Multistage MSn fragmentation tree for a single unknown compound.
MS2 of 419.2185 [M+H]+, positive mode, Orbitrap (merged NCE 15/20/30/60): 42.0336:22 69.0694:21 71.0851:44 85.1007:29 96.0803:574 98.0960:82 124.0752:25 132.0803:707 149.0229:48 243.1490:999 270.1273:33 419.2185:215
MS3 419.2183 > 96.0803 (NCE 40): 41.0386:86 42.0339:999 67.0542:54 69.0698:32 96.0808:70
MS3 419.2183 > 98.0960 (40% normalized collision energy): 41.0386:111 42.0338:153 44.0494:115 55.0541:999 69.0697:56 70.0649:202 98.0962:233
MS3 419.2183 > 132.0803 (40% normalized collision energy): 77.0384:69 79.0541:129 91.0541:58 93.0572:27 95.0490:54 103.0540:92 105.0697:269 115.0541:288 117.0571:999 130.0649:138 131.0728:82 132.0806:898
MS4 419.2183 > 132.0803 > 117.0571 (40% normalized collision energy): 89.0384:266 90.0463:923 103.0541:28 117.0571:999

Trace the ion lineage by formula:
C23H27N6O2+ -(C17H17N5O2)-> C6H10N+
C23H27N6O2+ -(C17H15N5O2)-> C6H12N+
C23H27N6O2+ -(C14H17N5O2)-> C9H10N+ -(CH3)-> C8H7N+
Formula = C23H26N6O2
Smiles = Cn1cc(-c2cnc(OC3CCN(CC(=O)N4CCc5ccccc54)CC3)nc2)cn1
